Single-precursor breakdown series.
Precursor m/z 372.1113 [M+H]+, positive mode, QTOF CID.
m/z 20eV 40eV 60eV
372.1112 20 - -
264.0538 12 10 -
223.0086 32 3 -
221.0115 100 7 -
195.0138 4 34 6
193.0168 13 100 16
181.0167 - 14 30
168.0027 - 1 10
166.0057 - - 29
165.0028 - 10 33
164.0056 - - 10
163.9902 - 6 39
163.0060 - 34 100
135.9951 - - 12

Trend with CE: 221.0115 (C10H6ClN2O2+) dominant early, 163.0060 (C8H4ClN2+) dominant late.
Q: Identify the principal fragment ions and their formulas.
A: 264.0538 C12H11ClN3O2+; 221.0115 C10H6ClN2O2+; 193.0168 C9H6ClN2O+; 181.0167 C8H6ClN2O+; 163.9902 C8H3ClNO+; 163.0060 C8H4ClN2+
Q: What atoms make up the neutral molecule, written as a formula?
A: C19H18ClN3O3
Q: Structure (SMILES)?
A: Cc1cccc(OCCNC(=O)Cn2cnc3ccc(Cl)cc3c2=O)c1
Q: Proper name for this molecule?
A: 2-(6-chloro-4-oxo-3,4-dihydroquinazolin-3-yl)-N-[2-(3-methylphenoxy)ethyl]acetamide
